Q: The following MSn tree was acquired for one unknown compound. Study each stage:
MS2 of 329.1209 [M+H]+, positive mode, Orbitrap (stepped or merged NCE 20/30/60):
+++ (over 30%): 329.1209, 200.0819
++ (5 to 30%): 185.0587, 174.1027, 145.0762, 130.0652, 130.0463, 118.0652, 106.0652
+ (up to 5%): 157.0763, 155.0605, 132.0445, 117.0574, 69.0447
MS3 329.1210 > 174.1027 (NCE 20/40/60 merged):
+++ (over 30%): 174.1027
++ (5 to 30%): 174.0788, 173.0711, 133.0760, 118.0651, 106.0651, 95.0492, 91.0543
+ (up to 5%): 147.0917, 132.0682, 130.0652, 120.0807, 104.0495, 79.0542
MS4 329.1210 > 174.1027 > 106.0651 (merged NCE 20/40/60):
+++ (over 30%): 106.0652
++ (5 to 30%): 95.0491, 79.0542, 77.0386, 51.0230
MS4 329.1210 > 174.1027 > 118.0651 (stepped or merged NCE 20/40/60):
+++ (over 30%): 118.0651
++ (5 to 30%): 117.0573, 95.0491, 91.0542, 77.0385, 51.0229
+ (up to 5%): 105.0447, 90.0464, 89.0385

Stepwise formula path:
C17H15F2N4O+ -(C7H3F2NO)-> C10H12N3+ -(C2H4N2)-> C8H8N+
Which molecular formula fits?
C17H14F2N4O
Identify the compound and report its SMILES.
Cn1ncc(NC(=O)Nc2ccc(F)cc2F)c1-c1ccccc1
